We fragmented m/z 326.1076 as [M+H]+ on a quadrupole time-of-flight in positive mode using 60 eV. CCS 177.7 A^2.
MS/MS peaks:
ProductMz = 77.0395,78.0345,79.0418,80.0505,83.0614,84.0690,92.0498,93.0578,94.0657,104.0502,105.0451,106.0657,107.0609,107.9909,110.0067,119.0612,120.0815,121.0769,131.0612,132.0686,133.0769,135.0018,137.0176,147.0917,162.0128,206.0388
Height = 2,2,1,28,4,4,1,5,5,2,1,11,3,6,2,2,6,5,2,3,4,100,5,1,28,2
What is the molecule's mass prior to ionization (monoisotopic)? 325.0997
Report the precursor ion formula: C16H16N5OS+
Peak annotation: 162.0128 C7H4N3S+, 135.0018 C6H3N2S+, 120.0815 C8H10N+, 106.0657 C7H8N+, 80.0505 C5H6N+
Which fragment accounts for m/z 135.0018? C6H3N2S+
Mass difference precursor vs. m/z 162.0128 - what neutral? C9H12N2O
Formula: C16H15N5OS
In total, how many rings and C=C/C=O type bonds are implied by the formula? 12
Predicted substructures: amide; secondary amine; pyridine; piperazine; thiophene; pyrimidine
Structure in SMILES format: O=C(c1ncnc2ccsc12)N1CCNC(c2ccncc2)C1
Identify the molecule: 3-(pyridin-4-yl)-1-{thieno[3,2-d]pyrimidine-4-carbonyl}piperazine
